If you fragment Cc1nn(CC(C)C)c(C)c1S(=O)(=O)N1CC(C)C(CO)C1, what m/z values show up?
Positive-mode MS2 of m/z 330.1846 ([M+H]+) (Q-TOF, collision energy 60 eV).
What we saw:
> 30 % | 159.0218 [C5H7N2O2S+] / 116.1079 [C6H14NO+] / 111.0556 / 109.0761 [C6H9N2+] / 98.0967 [C6H12N+] / 96.0797 [C6H10N+] / 96.0686 [C5H8N2+] / 95.0607 [C5H7N2+]
5–30 % | 141.0119 [C5H5N2OS+] / 114.0923 [C6H12NO+] / 97.0766 [C5H9N2+] / 84.0804 [C5H10N+] / 81.0572 [C5H7N+] / 80.0498 [C5H6N+] / 79.0537 [C6H7+] / 69.0695 [C5H9+]
Ion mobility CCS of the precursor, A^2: 178.0
